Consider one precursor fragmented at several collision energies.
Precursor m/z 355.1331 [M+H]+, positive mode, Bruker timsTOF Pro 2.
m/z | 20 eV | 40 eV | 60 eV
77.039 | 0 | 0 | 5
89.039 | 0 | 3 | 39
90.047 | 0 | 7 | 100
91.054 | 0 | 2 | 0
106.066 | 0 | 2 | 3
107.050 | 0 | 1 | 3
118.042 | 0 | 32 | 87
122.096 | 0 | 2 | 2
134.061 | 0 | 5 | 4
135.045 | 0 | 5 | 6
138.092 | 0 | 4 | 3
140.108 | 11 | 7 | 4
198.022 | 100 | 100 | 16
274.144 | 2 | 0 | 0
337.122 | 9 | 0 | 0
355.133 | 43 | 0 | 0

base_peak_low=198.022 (C8H8NO3S+); base_peak_high=90.047 (C7H6+)
fragments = 198.022 C8H8NO3S+, 140.108 C8H14NO+, 118.042 C8H6O+, 90.047 C7H6+, 89.039 C7H5+
formula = C16H22N2O5S
smiles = NS(=O)(=O)Cc1cccc(C(=O)N2CCCCC2CCC(=O)O)c1
